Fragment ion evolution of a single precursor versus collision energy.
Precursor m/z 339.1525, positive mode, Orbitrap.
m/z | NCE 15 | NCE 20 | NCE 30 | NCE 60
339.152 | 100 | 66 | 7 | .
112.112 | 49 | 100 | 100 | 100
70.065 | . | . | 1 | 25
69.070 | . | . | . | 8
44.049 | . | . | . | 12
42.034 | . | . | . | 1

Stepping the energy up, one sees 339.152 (C20H23N2OS+) lose its lead to 112.112 (C7H14N+).
ADDUCT	[M+H]+
FRAGMENTS	112.112 C7H14N+, 70.065 C4H8N+, 44.049 C2H6N+
FORMULA	C20H22N2OS
SMILES	CC1CCN(CC(=O)N2c3ccccc3Sc3ccccc32)CC1
